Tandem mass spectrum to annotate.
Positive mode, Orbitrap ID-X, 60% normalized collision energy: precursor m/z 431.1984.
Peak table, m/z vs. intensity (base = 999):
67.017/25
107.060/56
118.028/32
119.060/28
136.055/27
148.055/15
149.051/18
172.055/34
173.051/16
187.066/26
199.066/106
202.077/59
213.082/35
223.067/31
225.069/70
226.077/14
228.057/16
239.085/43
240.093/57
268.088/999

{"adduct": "[M+H]+", "neutral_mass": "430.1917", "formula": "C24H23FN6O", "rdbe": "16", "groups": "amide, aniline nitrogen, benzene ring, pyridine, piperazine, pyrazole, aryl fluoride", "name": "1-[1-(4-FLUOROPHENYL)-3-METHYL-5-(1H-PYRROL-1-YL)-1H-PYRAZOLE-4-CARBONYL]-4-(PYRIDIN-2-YL)PIPERAZINE", "smiles": "c1cc(F)ccc1-n1nc(C)c(C(=O)N2CCN(c3ccccn3)CC2)c1-n1cccc1"}
